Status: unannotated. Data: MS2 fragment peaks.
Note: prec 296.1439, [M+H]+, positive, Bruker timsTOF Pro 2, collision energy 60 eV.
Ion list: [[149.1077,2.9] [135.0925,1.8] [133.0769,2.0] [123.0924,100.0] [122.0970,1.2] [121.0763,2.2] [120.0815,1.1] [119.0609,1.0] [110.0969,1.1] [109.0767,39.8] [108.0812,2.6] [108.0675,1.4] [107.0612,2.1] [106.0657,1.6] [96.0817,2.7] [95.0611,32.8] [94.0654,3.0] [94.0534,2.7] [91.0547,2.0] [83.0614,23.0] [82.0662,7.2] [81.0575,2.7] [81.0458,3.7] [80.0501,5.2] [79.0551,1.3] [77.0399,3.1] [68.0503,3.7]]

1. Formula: C14H21N3O2S
2. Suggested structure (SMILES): C1CC1S(=O)(=O)N1C2CCC1CC(c1ccnn1C)C2
